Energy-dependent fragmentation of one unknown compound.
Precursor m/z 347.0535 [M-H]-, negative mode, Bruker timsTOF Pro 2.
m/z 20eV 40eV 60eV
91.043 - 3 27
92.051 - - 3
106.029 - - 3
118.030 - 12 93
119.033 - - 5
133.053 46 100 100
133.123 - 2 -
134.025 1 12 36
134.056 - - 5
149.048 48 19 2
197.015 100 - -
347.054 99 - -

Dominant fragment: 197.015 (C8H7NO3S-) at low energy, 133.053 (C8H7NO-) at high energy.
Formula: C16H16N2O3S2
Smiles: CC(=O)Nc1ccc(S(=O)(=O)N2CCSc3ccccc32)cc1
